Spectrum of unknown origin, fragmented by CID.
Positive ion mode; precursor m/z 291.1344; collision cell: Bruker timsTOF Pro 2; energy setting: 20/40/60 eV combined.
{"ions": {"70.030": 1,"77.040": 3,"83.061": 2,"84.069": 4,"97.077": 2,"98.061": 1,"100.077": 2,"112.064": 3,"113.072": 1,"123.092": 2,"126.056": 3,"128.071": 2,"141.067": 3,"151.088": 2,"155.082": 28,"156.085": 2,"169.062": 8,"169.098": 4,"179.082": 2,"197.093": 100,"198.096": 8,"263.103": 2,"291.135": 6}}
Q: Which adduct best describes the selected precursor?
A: [M+H]+
Q: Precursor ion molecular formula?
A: C15H19N2O4+
Q: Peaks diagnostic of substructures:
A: 77.040 = phenyl
Q: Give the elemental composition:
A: C15H18N2O4
Q: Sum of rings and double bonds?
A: 8
Q: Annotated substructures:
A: lactone; tertiary amine; carbamate; benzene ring; piperazine
Q: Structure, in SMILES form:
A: O=C1OCCC1N1CCN(C(=O)Oc2ccccc2)CC1
